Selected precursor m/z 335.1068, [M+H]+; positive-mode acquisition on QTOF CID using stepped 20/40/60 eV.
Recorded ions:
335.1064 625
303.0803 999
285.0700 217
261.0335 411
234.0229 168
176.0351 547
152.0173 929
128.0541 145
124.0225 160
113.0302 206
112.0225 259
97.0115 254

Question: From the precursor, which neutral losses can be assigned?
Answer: CH4O (methanol) to 303.0803
Question: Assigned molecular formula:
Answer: C16H18N2O4S
Question: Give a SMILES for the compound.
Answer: COCc1cc(NC(=O)c2scnc2C(C)C)cc(C(=O)O)c1
Question: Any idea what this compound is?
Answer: 3-(methoxymethyl)-5-[4-(propan-2-yl)-1,3-thiazole-5-amido]benzoic acid
